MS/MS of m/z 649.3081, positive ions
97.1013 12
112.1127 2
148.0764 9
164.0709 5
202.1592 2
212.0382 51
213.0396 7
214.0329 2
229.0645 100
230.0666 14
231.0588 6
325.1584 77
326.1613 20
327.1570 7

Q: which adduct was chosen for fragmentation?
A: [2M+H]+
Q: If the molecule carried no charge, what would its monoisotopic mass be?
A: 324.1508
Q: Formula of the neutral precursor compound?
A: C16H24N2O3S
Q: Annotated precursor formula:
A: C32H49N4O6S2+
Q: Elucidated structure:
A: N(CC1CCCCC1)S(=O)(=O)c1ccc(CNC(C)=O)cc1
Q: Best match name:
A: N-({4-[(cyclohexylmethyl)sulfamoyl]phenyl}methyl)acetamide
Q: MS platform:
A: Bruker timsTOF Pro 2
Q: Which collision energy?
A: 40 eV
Q: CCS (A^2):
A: 256.9
